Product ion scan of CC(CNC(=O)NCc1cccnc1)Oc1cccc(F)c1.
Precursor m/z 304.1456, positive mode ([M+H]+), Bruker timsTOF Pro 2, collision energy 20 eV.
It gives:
strong (>30%): 304.146 135.056 192.114
medium (5-30%): 170.099
weak (<5%): 109.077 92.050
CCS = 164.5
